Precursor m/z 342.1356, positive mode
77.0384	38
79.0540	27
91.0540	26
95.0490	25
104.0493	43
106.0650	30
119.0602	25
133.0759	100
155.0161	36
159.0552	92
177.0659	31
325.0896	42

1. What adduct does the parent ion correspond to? [M+H]+
2. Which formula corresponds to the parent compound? C17H16FN5O2
3. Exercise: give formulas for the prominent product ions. 106.0650 C7H8N+; 104.0493 C7H6N+; 77.0384 C6H5+
4. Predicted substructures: amide, benzene ring, aryl fluoride
5. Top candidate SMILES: Cc1ccc(-n2nnc(C(=O)NCCOc3ccc(F)cc3)n2)cc1
6. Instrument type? Orbitrap ID-X, MSn scans merged into one pseudo-MS2
7. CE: NCE 15/20/40/60 merged
